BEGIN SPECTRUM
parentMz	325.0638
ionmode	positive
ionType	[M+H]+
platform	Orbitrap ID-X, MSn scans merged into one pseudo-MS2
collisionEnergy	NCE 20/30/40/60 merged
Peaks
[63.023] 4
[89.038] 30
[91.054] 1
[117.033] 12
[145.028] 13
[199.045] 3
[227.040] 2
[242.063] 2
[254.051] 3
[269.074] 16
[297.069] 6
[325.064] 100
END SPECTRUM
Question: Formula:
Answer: C17H12N2O3S
Question: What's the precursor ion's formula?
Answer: C17H13N2O3S+
Question: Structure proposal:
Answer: COc1ccc2c(c1)sc1nc(O)c(-c3ccccc3)c(=O)n12
